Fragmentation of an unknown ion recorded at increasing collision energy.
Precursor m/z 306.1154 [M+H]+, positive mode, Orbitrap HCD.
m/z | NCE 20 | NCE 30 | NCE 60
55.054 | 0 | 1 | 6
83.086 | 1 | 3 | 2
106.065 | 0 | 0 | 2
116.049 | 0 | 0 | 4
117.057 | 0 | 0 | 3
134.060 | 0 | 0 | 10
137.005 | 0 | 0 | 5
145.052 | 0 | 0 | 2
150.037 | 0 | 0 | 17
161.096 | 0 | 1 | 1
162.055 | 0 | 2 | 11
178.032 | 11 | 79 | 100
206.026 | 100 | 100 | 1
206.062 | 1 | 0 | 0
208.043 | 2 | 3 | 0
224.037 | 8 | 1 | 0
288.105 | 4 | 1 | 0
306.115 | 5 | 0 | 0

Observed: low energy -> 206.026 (C10H8NO2S+) base peak; high energy -> 178.032 (C9H8NOS+) base peak.
{"fragments": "206.026 C10H8NO2S+, 178.032 C9H8NOS+, 162.055 C9H8NO2+", "formula": "C16H19NO3S", "smiles": "Cn1c(=O)c([S+]([O-])C2CCCCC2)c(O)c2ccccc21", "name": "3-(cyclohexylsulfinyl)-4-hydroxy-1-methyl-2(1H)-quinolinone"}
